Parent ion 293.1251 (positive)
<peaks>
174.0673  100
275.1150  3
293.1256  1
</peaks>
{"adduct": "[M+H]+", "candidate_formulas": "C13H16N4O4 (+2.3 ppm), C10H20ClF3N2O2 (+4.4 ppm), C11H21FN4S2 (-4.6 ppm), C13H16F4N2O (-7.0 ppm); 26 CHNOPSFCl formulas within 10 ppm", "formula": "C13H16N4O4", "fragments": "174.0673 C9H8N3O+", "name": "methyl 2-({5,7-dimethylpyrazolo[1,5-a]pyrimidin-3-yl}formamido)-3-hydroxypropanoate", "smiles": "COC(=O)C(CO)NC(=O)c1cnn2c(C)cc(C)nc12", "instrument": "Bruker timsTOF Pro 2", "collision_energy": "20 eV", "ccs": "163.4"}
